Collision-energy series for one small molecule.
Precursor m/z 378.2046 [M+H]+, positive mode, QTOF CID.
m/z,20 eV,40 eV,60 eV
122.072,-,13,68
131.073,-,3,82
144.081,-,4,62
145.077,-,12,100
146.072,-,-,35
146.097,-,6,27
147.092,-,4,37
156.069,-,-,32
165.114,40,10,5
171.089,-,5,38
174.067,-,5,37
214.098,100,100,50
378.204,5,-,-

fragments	214.098 C12H12N3O+, 174.067 C9H8N3O+, 165.114 C8H13N4+, 156.069 C10H8N2+, 146.072 C8H8N3+, 122.072 C6H8N3+
formula	C20H23N7O
smiles	Cc1ccc(-n2nc(NC(=O)N3CCN(c4cnccn4)CC3)cc2C)cc1
name	N-[5-methyl-1-(4-methylphenyl)-1H-pyrazol-3-yl]-4-(pyrazin-2-yl)piperazine-1-carboxamide
